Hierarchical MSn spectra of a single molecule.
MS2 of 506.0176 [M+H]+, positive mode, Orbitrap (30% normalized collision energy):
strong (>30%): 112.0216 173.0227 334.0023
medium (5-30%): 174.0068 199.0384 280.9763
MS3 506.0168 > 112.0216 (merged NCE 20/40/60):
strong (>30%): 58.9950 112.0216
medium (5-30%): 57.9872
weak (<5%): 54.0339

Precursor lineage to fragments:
C17H13Cl2F3N7O2S+ -(C12H7Cl2F3N6O2)-> C5H6NS+
{"formula": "C17H12Cl2F3N7O2S", "class": "Pyrimidines and pyrimidine derivatives", "smiles": "CC(NC(=O)c1ncnc(N)c1Cl)c1ncc(C(=O)Nc2cc(C(F)(F)F)c(Cl)cn2)s1"}
